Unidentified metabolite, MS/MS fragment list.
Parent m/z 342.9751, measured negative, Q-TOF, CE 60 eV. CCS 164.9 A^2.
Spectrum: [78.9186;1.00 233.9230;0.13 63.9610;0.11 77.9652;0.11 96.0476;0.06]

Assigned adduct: [M-H]-. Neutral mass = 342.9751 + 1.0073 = 343.9824 Da.
Elemental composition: C12H13BrN2O3S, -1.9 ppm, RDBE 7.
The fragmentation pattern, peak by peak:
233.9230 C6H5BrNO2S-, loss of C6H7NO
78.9186 Br-, loss of C12H12N2O3S; bromide
77.9652 NO2S-, loss of C12H12BrNO
63.9610 O2S-, loss of C12H12BrN2O
The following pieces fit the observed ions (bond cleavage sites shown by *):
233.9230 *NS(=O)(=O)c1ccccc1Br
77.9652 *NS(*)(=O)=O
Identified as C#CCNC(=O)CCNS(=O)(=O)c1ccccc1Br (molecular formula C12H13BrN2O3S).
